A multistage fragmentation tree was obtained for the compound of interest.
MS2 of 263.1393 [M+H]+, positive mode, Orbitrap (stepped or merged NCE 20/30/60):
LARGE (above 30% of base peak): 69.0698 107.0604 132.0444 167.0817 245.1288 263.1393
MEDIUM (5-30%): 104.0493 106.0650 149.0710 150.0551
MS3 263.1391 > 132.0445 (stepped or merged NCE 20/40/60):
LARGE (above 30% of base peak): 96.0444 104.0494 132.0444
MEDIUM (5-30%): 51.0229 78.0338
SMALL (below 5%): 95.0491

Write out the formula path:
C14H19N2O3+ -(C6H13NO2)-> C8H6NO+
Anyone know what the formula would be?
C14H18N2O3
Which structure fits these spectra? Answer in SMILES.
O=C(O)CC(NC(=O)C1CCCC1)c1ccccn1
